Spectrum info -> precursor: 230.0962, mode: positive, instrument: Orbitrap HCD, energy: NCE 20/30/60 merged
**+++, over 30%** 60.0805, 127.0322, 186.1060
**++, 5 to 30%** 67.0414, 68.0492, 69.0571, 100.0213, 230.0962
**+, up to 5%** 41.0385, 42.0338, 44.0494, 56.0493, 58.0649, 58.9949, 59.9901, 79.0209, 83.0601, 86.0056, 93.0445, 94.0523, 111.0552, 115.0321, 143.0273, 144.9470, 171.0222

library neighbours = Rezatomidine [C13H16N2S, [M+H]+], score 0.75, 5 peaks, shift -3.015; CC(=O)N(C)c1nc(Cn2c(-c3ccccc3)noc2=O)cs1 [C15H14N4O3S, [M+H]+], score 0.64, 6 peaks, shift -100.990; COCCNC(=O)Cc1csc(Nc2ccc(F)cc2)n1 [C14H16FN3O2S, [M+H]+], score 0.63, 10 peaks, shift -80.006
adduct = [M]+
formula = C9H16N3O2S+
precursor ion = C9H16N3O2S+
diagnostic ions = 60.0805 = protonated trimethylamine
class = Organic acids and derivatives > Carboxylic acids and derivatives > Amino acids, peptides, and analogues
groups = carboxylic acid, quaternary ammonium, imidazole
name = trimethyl-[(2S)-1-oxidanyl-1-oxidanylidene-3-(2-sulfanylidene-1,3-dihydroimidazol-4-yl)propan-2-yl]azanium
smiles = C[N+](C)(C)C(Cc1c[nH]c(=S)[nH]1)C(=O)O
reported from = Caenorhabditis elegans
